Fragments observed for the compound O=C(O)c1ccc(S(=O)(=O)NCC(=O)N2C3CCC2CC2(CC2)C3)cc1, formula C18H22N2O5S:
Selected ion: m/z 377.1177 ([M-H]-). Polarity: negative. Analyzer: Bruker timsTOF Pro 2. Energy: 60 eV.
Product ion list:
strong (>30%): 141.002 156.012 92.050
medium (5-30%): 77.039 139.994 93.034 213.035
weak (<5%): 63.962 149.072
Collision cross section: 193.5
